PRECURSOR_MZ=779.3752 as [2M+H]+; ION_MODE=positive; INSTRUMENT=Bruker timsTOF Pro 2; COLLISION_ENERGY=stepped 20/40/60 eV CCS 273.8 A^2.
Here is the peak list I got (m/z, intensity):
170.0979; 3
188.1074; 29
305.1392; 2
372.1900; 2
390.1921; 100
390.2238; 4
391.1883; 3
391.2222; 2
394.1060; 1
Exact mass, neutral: 389.1852
Precursor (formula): C44H47N10O4+
Formula: C22H23N5O2
rdbe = 14
Which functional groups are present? amide, lactam, benzene ring
Elucidated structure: O=C(Cn1cnc(-c2ccccc2)n1)NC(CN1CCCC1=O)c1ccccc1
